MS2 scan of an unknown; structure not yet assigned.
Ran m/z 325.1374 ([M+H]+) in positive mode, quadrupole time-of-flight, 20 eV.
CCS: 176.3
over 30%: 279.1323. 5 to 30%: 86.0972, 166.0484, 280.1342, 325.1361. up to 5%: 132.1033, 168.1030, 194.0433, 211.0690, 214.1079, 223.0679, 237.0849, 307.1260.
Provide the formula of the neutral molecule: C13H19F3N2O4
Translate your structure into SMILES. C(N1CC(C(=O)NC(CC(C)C)C(=O)O)CC1=O)C(F)(F)F
